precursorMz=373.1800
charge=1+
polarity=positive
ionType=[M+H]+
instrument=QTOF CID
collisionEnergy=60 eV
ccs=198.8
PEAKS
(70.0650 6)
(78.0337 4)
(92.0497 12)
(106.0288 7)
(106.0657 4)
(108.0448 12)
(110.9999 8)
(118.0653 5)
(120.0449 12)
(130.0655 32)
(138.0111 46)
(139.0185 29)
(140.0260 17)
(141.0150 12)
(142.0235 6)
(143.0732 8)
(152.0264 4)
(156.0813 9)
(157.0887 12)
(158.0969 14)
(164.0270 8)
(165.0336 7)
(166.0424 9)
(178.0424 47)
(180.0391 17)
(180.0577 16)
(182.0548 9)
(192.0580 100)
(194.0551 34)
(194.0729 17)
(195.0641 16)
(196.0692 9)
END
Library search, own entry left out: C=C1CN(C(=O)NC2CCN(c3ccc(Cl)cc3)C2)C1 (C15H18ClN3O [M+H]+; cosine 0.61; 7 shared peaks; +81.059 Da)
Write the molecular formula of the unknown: C20H25ClN4O
Fragment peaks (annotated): 192.0580 C11H11ClN+, 178.0424 C10H9ClN+, 138.0111 C7H5ClN+
Which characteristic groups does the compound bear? amide, tertiary amine, aniline nitrogen, benzene ring, pyridine, piperidine, aryl chloride
Annotated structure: CN(C)Cc1ccc(C(=O)NC2CCCN(c3ccccc3Cl)C2)cn1
